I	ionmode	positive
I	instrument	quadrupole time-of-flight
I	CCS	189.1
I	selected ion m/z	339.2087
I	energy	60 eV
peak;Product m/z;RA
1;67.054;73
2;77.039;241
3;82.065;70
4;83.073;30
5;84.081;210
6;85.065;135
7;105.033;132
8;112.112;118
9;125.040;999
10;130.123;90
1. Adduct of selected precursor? [M+H]+
2. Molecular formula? C18H27FN2O3
3. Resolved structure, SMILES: CCN(CC1CCCO1)C(=O)NCc1ccc(OC(C)C)c(F)c1
